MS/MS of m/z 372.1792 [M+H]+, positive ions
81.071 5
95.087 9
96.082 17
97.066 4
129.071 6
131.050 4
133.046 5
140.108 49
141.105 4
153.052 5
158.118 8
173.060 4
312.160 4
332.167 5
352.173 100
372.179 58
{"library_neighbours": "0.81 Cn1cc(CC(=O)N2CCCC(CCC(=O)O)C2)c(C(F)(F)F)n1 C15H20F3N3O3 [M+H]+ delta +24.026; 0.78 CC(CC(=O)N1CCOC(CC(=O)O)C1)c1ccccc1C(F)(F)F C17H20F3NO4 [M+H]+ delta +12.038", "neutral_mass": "371.1708", "formula": "C19H24F3NO3", "smiles": "CC(CC(=O)N1CCCC(CCC(=O)O)C1)c1ccccc1C(F)(F)F", "instrument": "Bruker timsTOF Pro 2", "collision_energy": "stepped 20/40/60 eV", "ccs": "178.1"}
